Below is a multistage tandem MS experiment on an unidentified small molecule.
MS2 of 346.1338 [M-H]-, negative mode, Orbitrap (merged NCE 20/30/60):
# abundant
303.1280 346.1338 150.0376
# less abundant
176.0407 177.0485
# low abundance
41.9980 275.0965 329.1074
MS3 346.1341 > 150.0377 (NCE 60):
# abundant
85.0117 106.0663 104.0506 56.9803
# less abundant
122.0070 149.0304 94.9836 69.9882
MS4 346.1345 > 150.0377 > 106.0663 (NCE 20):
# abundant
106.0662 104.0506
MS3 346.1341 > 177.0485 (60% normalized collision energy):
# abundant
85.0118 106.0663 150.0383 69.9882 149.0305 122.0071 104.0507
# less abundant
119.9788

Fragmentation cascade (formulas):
C16H20N5O2S- -(C8H12N4O2)-> C8H8NS- -(CS)-> C7H8N-
C16H20N5O2S- -(C7H11N3O2)-> C9H9N2S-
FORMULA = C16H21N5O2S
SMILES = N#Cc1c(NC(=O)CN2CCC(NC(N)=O)C2)sc2c1CCCC2
NAME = 2-[3-(carbamoylamino)pyrrolidin-1-yl]-N-(3-cyano-4,5,6,7-tetrahydro-1-benzothiophen-2-yl)acetamide
